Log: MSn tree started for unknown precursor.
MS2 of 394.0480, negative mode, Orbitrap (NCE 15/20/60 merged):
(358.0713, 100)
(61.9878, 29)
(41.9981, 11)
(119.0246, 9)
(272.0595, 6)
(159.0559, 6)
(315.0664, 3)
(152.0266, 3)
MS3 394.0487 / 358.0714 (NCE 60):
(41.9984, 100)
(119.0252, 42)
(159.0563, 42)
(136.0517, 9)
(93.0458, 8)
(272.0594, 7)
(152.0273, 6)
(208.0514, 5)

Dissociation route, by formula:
C16H14Cl2N5O3-, minus ClH gives C16H13ClN5O3-
{"adduct": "[M+Cl]-", "formula": "C16H14ClN5O3", "smiles": "N1(c2cc(C(=O)Nc3ccc(C(N)=O)nc3)ccc2Cl)CCNC1=O"}
